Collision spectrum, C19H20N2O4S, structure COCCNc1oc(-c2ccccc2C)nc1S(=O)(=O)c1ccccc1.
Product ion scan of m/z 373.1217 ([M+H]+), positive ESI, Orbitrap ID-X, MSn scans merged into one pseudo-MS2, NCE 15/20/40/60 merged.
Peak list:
30-100%: 65.038, 91.054, 119.049 | 5-30%: 97.011, 109.065, 125.005, 130.065, 232.121
